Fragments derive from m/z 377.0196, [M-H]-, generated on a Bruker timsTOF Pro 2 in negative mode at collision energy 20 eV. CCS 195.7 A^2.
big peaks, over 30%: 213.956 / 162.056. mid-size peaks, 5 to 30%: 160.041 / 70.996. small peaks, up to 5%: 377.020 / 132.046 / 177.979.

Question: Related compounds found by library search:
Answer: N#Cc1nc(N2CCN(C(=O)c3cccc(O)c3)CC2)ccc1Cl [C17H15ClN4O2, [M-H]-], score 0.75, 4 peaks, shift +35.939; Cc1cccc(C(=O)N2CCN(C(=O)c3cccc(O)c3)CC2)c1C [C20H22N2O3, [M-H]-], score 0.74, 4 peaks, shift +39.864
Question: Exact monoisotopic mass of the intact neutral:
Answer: 378.0263
Question: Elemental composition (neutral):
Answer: C17H15ClN2O2S2
Question: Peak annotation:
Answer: 213.956 C8H5ClNS2-; 162.056 C9H8NO2-; 132.046 C8H6NO-
Question: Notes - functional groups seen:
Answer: amide, alcohol, benzene ring, thiophene, thiazole, aryl chloride
Question: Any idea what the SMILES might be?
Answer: Cc1nc(-c2ccc(Cl)s2)sc1C(=O)NCc1cccc(CO)c1
Question: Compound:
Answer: 2-(5-chlorothiophen-2-yl)-N-{[3-(hydroxymethyl)phenyl]methyl}-4-methyl-1,3-thiazole-5-carboxamide
